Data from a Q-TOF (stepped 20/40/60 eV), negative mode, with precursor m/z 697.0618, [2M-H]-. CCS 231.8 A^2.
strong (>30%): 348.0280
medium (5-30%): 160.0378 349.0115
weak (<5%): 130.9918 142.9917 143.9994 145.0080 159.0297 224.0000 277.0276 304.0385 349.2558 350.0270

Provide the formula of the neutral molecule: C12H10F3N3O4S. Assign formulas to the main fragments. 160.0378 C7H5F3N-. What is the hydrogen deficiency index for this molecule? 8. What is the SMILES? Cn1cc(S(=O)(=O)Nc2cc(C(=O)O)cc(C(F)(F)F)c2)cn1.
